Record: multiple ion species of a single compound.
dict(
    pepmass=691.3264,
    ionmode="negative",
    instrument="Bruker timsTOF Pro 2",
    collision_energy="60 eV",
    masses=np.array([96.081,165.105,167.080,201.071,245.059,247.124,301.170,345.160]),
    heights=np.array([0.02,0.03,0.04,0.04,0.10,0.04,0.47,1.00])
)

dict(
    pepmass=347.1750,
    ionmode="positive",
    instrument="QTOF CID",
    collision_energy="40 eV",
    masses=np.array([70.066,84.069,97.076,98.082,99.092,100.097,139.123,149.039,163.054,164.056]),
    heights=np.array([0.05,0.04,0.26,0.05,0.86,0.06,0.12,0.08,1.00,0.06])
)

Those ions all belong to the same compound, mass 346.1668 from 691.3264 as [2M-H]-; 346.1677 from 347.1750 as [M+H]+.
Q: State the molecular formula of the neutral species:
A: C14H26N4O4S
Q: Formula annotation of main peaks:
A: from the [2M-H]- precursor, 345.160 C14H25N4O4S-, 301.170 C13H25N4O2S-, 247.124 C9H19N4O2S-
Q: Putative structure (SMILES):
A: CN1CCN(S(=O)(=O)N2CCN(C(C(=O)O)C3CC3)CC2)CC1
